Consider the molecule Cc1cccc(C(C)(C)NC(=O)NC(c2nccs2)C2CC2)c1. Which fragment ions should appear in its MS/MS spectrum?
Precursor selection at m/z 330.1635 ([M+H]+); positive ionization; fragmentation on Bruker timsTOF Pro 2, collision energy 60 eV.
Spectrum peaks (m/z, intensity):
over 30%: 138.0377 [C7H8NS+] 136.0222 [C7H6NS+] 123.0143 [C6H5NS+] 105.0705 | 5 to 30%: 133.1019 [C10H13+] 105.0576 98.0063 [C4H4NS+] 93.0704 [C7H9+] | up to 5%: 111.0266 104.0511 103.0546 94.0651 91.0547 [C7H7+] 79.0544 [C6H7+] 77.0388 [C6H5+]
Ion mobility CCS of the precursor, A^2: 175.4
